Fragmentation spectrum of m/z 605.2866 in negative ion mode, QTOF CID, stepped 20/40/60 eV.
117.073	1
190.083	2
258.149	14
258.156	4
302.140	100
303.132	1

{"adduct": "[2M-H]-", "formula": "C17H21NO4", "precursor_ion": "C34H41N2O8-", "rdbe": "8", "smiles": "COc1cccc(C2CC2C(=O)N2CCC(C)(C(=O)O)C2)c1", "name": "1-[2-(3-methoxyphenyl)cyclopropanecarbonyl]-3-methylpyrrolidine-3-carboxylic acid"}
